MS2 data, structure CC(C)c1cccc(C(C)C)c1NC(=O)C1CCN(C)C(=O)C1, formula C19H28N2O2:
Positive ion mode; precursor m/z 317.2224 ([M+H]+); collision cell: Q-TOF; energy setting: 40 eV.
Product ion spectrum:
84.0812:249 94.0652:126 96.0446:84 112.0760:805 122.0602:244 140.0711:999 178.1593:118 244.1335:80
